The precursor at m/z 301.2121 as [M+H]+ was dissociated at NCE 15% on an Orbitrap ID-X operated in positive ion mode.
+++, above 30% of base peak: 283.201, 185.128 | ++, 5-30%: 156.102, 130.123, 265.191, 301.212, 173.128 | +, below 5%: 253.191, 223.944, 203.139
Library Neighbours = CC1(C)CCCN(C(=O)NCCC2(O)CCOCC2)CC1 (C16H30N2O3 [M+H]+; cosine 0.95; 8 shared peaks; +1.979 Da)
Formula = C15H28N2O4
Smiles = CC(C)C1CN(C(=O)NCCC2(O)CCOCC2)CCO1
Name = N-[2-(4-hydroxyoxan-4-yl)ethyl]-2-(propan-2-yl)morpholine-4-carboxamide
